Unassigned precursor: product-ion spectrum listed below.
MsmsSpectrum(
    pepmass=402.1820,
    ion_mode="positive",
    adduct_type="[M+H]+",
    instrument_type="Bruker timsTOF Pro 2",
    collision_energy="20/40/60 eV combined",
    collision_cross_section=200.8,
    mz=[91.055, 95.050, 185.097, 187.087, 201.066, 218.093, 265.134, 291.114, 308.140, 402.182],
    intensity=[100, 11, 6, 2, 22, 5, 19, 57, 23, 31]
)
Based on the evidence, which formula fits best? C24H23N3O3
Propose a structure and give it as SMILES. COc1ccc(-c2nn(Cc3ccccc3)cc2C(=O)NCCc2ccco2)cc1
